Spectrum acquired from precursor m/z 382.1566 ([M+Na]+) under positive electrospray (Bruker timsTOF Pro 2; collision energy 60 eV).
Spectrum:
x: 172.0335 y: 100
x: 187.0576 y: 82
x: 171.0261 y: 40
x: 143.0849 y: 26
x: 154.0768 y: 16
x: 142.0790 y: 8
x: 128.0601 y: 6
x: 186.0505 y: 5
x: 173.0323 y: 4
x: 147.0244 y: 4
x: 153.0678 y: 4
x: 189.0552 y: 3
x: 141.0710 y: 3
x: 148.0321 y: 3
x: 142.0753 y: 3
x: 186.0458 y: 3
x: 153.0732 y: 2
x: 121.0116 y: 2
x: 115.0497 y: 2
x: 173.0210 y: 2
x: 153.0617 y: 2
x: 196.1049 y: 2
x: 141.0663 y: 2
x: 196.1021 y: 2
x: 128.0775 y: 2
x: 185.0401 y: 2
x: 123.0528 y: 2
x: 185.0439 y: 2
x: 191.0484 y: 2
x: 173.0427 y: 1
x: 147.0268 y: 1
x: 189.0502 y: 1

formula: C19H25N3O2S
smiles: Cc1ccc(C(NC(=O)CN(C)CC(=O)N(C)C)c2cccs2)cc1
